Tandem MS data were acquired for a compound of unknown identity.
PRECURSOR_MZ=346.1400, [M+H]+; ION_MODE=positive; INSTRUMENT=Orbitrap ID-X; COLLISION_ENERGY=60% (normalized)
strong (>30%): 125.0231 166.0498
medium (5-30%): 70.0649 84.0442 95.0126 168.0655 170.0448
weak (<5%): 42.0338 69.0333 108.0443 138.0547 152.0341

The [M+H]+ assignment implies a neutral mass of 346.1400 - 1.0073 = 345.1327 Da.
How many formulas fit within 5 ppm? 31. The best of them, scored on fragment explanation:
C17H19N3O5 +0.7 ppm, 100%
C14H20FN3O6 -2.6 ppm, 100%
C12H20ClN7O3 +3.2 ppm, 100%
C11H20N7O4P +3.7 ppm, 100%
Equal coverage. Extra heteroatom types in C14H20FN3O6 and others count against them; C17H19N3O5 stands (+0.7 ppm, RDBE 10).
Annotated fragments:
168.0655 C8H10NO3+, loss of C9H10N2O2
166.0498 C8H8NO3+, loss of C9H12N2O2
95.0126 C5H3O2+, loss of C12H17N3O3
84.0442 C4H6NO+, loss of C13H14N2O4
70.0649 C4H8N+, loss of C13H12N2O5
69.0333 C4H5O+, loss of C13H15N3O4
Assign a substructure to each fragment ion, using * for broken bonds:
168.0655 *C(=O)c1cn(C)c(=O)cc1OC
166.0498 *C(=O)c1cn(C)c(=O)cc1OC
95.0126 *C(=O)c1ccco1
69.0333 *c1ccco1
Confirmed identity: 5-(4-(furan-2-carbonyl)piperazine-1-carbonyl)-4-methoxy-1-methylpyridin-2(1H)-one, C17H19N3O5, c1c(C(=O)N2CCN(C(=O)c3ccco3)CC2)c(OC)cc(=O)n1C
